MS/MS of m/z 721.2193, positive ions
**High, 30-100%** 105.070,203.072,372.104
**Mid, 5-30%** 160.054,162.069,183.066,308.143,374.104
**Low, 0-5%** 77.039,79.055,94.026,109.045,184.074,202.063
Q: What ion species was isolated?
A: [2M+Na]+
Q: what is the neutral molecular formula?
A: C18H20FNO3S
Q: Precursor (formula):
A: C36H40F2N2NaO6S2+
Q: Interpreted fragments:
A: 162.069 C8H10FNNa+; 105.070 C8H9+; 94.026 C3H5NNaO+
Q: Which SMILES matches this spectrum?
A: Cc1ccccc1CS(=O)(=O)CC(=O)N(C)Cc1ccccc1F
Q: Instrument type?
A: Bruker timsTOF Pro 2
Q: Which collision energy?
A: 60 eV
Q: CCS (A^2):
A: 262.0
